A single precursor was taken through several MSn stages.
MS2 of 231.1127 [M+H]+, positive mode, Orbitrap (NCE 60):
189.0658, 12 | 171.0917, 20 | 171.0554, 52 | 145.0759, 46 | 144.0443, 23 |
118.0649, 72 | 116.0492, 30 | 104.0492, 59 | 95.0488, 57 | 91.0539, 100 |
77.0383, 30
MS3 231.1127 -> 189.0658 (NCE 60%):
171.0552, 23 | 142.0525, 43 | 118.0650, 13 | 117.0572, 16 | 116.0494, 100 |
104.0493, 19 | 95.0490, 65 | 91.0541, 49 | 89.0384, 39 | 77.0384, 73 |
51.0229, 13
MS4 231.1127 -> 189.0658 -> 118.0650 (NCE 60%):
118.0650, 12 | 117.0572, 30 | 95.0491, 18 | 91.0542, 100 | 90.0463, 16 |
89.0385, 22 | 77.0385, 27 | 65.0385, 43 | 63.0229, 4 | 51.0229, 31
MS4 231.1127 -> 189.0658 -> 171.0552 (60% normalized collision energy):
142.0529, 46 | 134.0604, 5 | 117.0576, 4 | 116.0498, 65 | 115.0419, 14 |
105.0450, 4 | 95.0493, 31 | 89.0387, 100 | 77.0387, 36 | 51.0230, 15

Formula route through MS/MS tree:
C13H15N2O2+ -(C3H6)-> C10H9N2O2+ -(H2O)-> C10H7N2O+
{"formula": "C13H14N2O2", "smiles": "CC(C)c1c(C(=O)O)cnn1-c1ccccc1"}
